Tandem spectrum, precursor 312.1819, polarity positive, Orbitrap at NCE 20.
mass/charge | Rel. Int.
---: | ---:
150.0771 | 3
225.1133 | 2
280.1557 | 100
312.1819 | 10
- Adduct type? [M+H]+
- Candidate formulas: C17H21N5O (0.0 ppm), C17H29NS2 (+1.5 ppm), C9H25N7O3S (+2.1 ppm), C16H25NO5 (+4.3 ppm); 9 CHNOPSFCl formulas within 5 ppm
- State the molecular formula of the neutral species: C17H21N5O
- From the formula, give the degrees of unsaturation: 10
- Putative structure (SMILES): CCC(CNc1cc(C)nc2ncnn12)(OC)c1ccccc1
